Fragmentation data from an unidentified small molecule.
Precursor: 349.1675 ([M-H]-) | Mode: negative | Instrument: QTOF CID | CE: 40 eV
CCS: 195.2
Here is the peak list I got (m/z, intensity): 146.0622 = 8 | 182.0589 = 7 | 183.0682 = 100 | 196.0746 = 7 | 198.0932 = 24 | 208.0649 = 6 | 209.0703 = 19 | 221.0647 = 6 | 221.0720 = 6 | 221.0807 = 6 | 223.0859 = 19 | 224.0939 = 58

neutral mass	350.1743
precursor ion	C20H21N4O2-
formula	C20H22N4O2
rdbe	12
smiles	COc1ccc2[nH]cc(C3=CCN(Cc4nc(C5CC5)no4)CC3)c2c1
